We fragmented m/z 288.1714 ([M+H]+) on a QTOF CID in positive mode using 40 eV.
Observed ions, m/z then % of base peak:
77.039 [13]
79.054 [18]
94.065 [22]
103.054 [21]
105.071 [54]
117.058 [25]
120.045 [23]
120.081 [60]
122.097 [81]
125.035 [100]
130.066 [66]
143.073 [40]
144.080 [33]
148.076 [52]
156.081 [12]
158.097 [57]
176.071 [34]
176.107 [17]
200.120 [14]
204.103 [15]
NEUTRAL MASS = 287.1634
FORMULA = C16H21N3O2
SMILES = CCc1ccccc1NC(=O)CCc1nc(C(C)C)no1
